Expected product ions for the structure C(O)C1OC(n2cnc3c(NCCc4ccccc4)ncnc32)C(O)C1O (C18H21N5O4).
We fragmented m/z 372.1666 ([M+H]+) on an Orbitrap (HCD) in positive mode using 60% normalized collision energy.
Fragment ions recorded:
Tall [over 30%]: 105.070 [C8H9+]. Medium [5 to 30%]: 136.062 [C5H6N5+] / 240.125 [C13H14N5+]. Short [up to 5%]: 79.054 [C6H7+] / 148.062 [C6H6N5+].
